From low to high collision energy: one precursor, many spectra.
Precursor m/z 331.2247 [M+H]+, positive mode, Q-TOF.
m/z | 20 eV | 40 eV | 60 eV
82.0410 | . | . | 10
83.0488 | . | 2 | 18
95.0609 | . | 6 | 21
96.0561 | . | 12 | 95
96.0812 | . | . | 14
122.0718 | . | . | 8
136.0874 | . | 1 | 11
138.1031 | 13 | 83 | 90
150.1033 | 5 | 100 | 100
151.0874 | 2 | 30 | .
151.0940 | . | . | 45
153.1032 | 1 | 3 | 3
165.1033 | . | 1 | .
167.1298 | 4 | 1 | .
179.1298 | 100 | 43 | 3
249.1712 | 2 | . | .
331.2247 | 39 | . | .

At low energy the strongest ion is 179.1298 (C9H15N4+), but at high energy 150.1033 (C8H12N3+) outgrows it.
Q: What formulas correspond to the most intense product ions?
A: 179.1298 C9H15N4+; 151.0874 C8H11N2O+; 150.1033 C8H12N3+; 138.1031 C7H12N3+; 136.0874 C7H10N3+; 96.0812 C6H10N+; 96.0561 C4H6N3+; 95.0609 C5H7N2+
Q: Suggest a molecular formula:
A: C17H26N6O
Q: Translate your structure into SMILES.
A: Cn1nccc1C1OCCC1CNCc1nnc2n1CCCCC2
